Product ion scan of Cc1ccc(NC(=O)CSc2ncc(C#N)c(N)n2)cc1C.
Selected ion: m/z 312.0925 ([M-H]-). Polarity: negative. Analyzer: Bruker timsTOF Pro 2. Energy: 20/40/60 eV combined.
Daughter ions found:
65.016 (3), 92.026 (29, C4H2N3-), 145.077 (30), 151.008 (4, C5H3N4S-), 165.025 (7, C6H5N4S-), 238.110 (100), 312.093 (6, C15H14N5OS-)
